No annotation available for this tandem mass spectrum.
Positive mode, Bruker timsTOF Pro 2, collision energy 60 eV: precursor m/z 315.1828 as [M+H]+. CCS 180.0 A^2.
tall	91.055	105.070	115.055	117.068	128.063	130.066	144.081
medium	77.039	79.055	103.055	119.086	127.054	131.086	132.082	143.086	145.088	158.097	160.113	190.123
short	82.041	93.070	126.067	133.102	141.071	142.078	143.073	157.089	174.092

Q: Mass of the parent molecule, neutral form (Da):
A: 314.1743
Q: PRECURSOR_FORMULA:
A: C17H23N4O2+
Q: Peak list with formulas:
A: 144.081 C10H10N+; 131.086 C10H11+; 130.066 C9H8N+; 128.063 C10H8+; 119.086 C9H11+; 115.055 C9H7+; 105.070 C8H9+; 91.055 C7H7+
Q: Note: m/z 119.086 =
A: C9H11+
Q: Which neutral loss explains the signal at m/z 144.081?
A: C7H13N3O2
Q: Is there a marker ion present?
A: 91.055 = benzyl/tropylium
Q: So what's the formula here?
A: C17H22N4O2
Q: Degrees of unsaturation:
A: 9
Q: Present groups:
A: tertiary amine, benzene ring, morpholine
Q: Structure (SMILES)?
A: c1cccc(C2CN(Cc3nnc4n3CCOC4)CCO2)c1C
